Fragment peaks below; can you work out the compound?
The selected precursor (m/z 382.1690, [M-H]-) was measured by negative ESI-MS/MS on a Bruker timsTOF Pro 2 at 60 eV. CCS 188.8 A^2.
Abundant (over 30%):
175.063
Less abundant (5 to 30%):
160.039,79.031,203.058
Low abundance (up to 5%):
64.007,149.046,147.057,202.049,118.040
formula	C20H22FN5O2
smiles	Cn1ncc2c(=O)[nH]c(CCC(=O)N3CCC(c4ccc(F)cc4)CC3)nc21
